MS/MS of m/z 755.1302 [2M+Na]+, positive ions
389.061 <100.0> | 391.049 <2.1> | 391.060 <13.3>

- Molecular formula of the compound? C16H18N2O4S2
- What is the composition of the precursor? C32H36N4NaO8S4+
- Which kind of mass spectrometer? Bruker timsTOF Pro 2
- Collision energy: 20 eV
- CCS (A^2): 253.7
